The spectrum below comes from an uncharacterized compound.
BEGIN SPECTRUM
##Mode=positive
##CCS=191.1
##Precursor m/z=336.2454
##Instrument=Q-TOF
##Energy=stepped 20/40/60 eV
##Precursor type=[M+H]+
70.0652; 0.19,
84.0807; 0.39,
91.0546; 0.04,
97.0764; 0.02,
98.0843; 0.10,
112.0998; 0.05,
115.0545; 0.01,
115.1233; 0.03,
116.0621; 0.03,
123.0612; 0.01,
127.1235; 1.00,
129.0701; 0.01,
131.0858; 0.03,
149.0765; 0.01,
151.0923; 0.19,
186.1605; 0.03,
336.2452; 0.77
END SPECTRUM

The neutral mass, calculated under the [M+H]+ assumption, is 336.2454 - 1.0073 = 335.2381 Da.
Even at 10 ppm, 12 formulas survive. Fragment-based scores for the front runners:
C19H30FN3O +2.5 ppm, 100%
C11H29N9O3 -3.6 ppm, 94%
C22H29N3 +5.9 ppm, 88%
Record: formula C19H30FN3O; mass accuracy +2.5 ppm; RDBE 6; chosen by fragment support.
Explaining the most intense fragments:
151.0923 C10H12F+, loss of C9H19N3O
127.1235 C7H15N2+, loss of C12H16FNO
115.1233 C6H15N2+, loss of C13H16FNO
112.0998 C6H12N2+, loss of C13H19FNO
98.0843 C5H10N2+, loss of C14H21FNO
91.0546 C7H7+, loss of C12H24FN3O; benzyl/tropylium
84.0807 C5H10N+, loss of C14H21FN2O
70.0652 C4H8N+, loss of C15H23FN2O
Fragmentation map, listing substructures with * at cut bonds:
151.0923 *C(C)c1cc(C)c(F)c(C)c1
127.1235 *CN1CCN(CC)CC1
115.1233 *N1CCN(CC)CC1
112.0998 *N1CCN(CC)CC1
The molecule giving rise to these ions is CCN1CCN(CCC(=O)NC(C)c2cc(C)c(F)c(C)c2)CC1 (C19H30FN3O).
